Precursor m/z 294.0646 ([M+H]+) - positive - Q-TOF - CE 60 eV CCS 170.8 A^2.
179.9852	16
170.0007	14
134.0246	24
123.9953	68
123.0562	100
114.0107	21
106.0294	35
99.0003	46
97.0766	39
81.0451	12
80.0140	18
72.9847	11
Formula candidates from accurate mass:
C13H12ClN3O3 (+2.1 ppm), C9H13F2N5S2 (-2.5 ppm), C13H15Cl2F2N (+8.1 ppm); 53 CHNOPSFCl formulas within 10 ppm
Elemental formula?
C13H12ClN3O3
Please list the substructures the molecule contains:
carboxylic acid, amide, benzene ring, pyrazole, aryl chloride
Inferred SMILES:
Cc1cc(C(=O)Nc2ccc(Cl)c(C(=O)O)c2)n(C)n1
